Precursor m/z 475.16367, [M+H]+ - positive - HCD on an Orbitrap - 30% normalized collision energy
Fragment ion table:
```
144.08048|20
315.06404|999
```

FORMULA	C25H23ClN6O2
FRAGMENTS	315.06404 C15H12ClN4O2+
NAME	4-[7-(4-CHLOROPHENYL)-8-OXO-7H,8H-[1,2,4]TRIAZOLO[4,3-A]PYRAZIN-3-YL]-N-[2-(1H-INDOL-3-YL)ETHYL]BUTANAMIDE
SMILES	O=C(CCCc1nnc2c(=O)n(-c3ccc(Cl)cc3)ccn12)NCCc1c[nH]c2ccccc12
